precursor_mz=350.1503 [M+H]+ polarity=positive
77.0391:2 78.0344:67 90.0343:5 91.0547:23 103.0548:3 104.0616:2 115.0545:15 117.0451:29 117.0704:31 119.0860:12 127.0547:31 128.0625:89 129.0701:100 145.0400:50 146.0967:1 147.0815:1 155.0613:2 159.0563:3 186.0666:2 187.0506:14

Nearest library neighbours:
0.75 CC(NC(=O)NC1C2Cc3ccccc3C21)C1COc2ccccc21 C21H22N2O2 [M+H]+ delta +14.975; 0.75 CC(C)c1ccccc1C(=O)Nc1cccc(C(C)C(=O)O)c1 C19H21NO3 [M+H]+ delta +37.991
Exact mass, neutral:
349.1426
MolecularFormula:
C20H19N3O3
Can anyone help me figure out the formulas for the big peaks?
145.0400 C8H5N2O+; 129.0701 C10H9+; 128.0625 C10H8+; 127.0547 C10H7+; 117.0704 C9H9+; 117.0451 C7H5N2+; 91.0547 C7H7+; 78.0344 C5H4N+
What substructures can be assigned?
amide, alcohol, benzene ring, pyridine
Identify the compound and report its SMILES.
Cc1onc(-c2ccccn2)c1C(=O)NC1c2ccccc2CCC1O
Instrument:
Bruker timsTOF Pro 2
Which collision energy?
60 eV
Collision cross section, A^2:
183.0
